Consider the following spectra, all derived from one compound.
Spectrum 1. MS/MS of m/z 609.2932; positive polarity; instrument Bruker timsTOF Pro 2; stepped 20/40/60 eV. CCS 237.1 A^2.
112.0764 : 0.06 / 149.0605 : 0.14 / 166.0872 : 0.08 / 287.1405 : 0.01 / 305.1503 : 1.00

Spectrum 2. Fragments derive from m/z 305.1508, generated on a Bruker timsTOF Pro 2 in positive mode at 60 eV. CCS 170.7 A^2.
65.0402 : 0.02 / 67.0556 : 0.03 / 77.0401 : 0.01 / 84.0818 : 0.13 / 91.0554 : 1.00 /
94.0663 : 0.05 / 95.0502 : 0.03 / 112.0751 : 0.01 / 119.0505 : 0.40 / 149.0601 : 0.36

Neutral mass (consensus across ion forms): 304.1430 from 609.2932 as [2M+H]+, 304.1435 from 305.1508 as [M+H]+
Which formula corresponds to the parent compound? C16H20N2O4
Which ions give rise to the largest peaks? from the [2M+H]+ precursor, 305.1503 C16H21N2O4+; 166.0872 C9H12NO2+; 149.0605 C9H9O2+; 112.0764 C6H10NO+
Assigned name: N-[2-(1,3-dioxaindan-5-yl)ethyl]-7-oxoazepane-2-carboxamide
Structure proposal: O=C1CCCCC(C(=O)NCCc2ccc3c(c2)OCO3)N1
